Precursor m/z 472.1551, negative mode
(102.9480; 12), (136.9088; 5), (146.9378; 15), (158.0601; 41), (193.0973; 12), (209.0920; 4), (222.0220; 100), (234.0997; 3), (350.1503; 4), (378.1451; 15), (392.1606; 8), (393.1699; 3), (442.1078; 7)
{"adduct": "[M-H]-", "candidate_formulas": "C14H26F6N5O4P (-0.6 ppm), C23H27N3O6S (+0.7 ppm), C16H24F5N7O2S (-1.8 ppm), C21H25Cl2N9 (+2.9 ppm); 137 CHNOPSFCl formulas within 5 ppm", "formula": "C23H27N3O6S", "precursor_ion": "C23H26N3O6S-", "groups": "amide; methoxy; aniline nitrogen; sulfonamide; benzene ring; pyridine", "name": "N,N-diethyl-3,4-dimethoxy-5-{[(4-methyl-2-oxo-1,2-dihydroquinolin-6-yl)sulfonyl]amino}benzamide", "smiles": "CCN(CC)C(=O)c1cc(NS(=O)(=O)c2ccc3[nH]c(=O)cc(C)c3c2)c(OC)c(OC)c1", "instrument": "Orbitrap ID-X", "collision_energy": "NCE 45%"}
